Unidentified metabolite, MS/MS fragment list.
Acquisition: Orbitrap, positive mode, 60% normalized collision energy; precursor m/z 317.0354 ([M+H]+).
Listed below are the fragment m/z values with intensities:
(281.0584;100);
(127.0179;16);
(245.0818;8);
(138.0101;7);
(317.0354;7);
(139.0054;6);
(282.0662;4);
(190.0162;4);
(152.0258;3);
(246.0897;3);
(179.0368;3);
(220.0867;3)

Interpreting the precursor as [M+H]+ gives M = 317.0354 - 1.0073, i.e. 316.0281 Da.
Entry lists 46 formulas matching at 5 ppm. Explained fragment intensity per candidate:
C15H10Cl2N4 -0.4 ppm, 95%
C12H13ClN2O4S -1.1 ppm, 91%
C13H6ClFN6O +1.8 ppm, 91%
Since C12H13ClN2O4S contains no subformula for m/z 246.0897, and C15H10Cl2N4 yields C15H10N4+, the latter is preferred.
C15H10Cl2N4 (-0.4 ppm, RDBE 12) gives the best fit to the product ions.
Sub-formulas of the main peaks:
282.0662 C15H11ClN4+, loss of a chlorine radical (Cl)
281.0584 C15H10ClN4+, loss of hydrogen chloride (ClH)
245.0818 C15H9N4+, loss of Cl2H2
190.0162 C9H5ClN3+, loss of C6H6ClN
127.0179 C6H6ClN+, loss of C9H5ClN3
Assign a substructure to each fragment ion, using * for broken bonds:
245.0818 *c1cccc(Nc2nccc(-c3ccnc(*)c3)n2)c1
190.0162 *c1nccc(-c2ccnc(Cl)c2)n1
127.0179 *Nc1cccc(Cl)c1
Best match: Clc1cccc(Nc2nccc(-c3ccnc(Cl)c3)n2)c1 [C15H10Cl2N4]
